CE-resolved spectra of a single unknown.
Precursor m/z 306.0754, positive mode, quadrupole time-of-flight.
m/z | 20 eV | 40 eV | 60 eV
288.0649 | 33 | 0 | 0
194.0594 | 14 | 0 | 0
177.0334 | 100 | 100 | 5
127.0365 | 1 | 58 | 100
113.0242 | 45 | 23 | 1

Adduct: [M+H]+. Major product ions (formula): 288.0649 C13H10F4NO2+, 113.0242 C5H5O3+. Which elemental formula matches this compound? C13H11F4NO3. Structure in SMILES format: O=C(O)C1CC1C(=O)NC(c1ccc(F)cc1)C(F)(F)F.
